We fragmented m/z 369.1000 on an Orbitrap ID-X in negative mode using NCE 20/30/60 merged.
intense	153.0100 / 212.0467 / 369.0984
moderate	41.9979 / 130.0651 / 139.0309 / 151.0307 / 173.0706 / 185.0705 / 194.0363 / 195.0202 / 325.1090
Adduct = [M-H]-
Diagnostic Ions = 41.9979 = cyanate
Formula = C20H19ClN2O3
Class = Carboxylic acids and derivatives / Amino acids, peptides, and analogues
Smiles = O=C(O)CC(CNC(=O)Cc1c[nH]c2ccccc12)c1ccc(Cl)cc1
